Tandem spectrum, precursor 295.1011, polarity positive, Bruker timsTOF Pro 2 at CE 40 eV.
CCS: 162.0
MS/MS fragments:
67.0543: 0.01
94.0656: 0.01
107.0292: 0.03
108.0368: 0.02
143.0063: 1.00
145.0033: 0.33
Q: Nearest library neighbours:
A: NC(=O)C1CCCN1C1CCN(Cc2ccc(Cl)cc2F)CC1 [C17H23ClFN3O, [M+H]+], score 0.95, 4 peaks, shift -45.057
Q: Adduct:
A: [M+H]+
Q: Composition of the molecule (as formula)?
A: C15H16ClFN2O
Q: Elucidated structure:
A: CN(Cc1c(F)cccc1Cl)C(=O)C1(C#N)CCCC1
